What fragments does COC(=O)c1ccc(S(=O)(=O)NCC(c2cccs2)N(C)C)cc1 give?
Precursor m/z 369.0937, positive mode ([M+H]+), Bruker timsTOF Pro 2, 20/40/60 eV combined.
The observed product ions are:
mz 80.049 abund 19.6
mz 97.011 abund 26.3
mz 103.018 abund 13.7
mz 120.021 abund 6.4
mz 124.022 abund 27.0
mz 125.030 abund 100.0
mz 135.044 abund 21.8
mz 324.036 abund 31.1
Collision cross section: 186.8
